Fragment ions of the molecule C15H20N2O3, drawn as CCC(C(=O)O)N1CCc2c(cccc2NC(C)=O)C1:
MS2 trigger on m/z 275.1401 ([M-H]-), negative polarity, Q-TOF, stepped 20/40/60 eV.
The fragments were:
+++ [> 30 %]: 231.1503 [C14H19N2O-], 275.1396 [C15H19N2O3-]
++ [5–30 %]: 102.0558 [C4H8NO2-], 187.0887 [C11H11N2O-], 189.1034 [C11H13N2O-], 189.1390 [C12H17N2-], 213.1393 [C14H17N2-], 233.1278 [C13H17N2O2-], 257.1305 [C15H17N2O2-]
+ [≤ 5 %]: 145.0758 [C9H9N2-], 147.0927 [C9H11N2-], 160.0776 [C10H10NO-], 169.0752, 198.1142
